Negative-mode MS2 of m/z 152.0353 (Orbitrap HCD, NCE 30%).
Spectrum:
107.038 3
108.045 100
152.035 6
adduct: [M-H]-
formula: C7H7NO3
precursor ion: C7H6NO3-
smiles: Cc1c[nH]cc(C(=O)O)c1=O
